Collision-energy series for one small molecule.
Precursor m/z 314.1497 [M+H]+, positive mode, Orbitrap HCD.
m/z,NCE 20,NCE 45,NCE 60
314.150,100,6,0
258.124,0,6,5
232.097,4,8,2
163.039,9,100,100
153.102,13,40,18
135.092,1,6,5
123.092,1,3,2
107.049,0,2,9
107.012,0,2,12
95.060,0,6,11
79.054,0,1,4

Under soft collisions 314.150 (C17H20N3O3+) leads; under hard collisions 163.039 (C9H7O3+) leads.
Question: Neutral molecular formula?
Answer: C17H19N3O3
Question: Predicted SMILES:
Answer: Cc1cnn(CC2CN(C(=O)c3cccc4c3OCCO4)C2)c1
